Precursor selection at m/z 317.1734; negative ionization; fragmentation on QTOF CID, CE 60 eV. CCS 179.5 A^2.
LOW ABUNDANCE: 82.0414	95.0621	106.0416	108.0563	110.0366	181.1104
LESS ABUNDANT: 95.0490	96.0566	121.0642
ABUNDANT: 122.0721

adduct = [M-H]-
formula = C15H22N6O2
smiles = Cc1cc(C)n(CC(=O)NCC2CCC(c3nc(C)n[nH]3)O2)n1
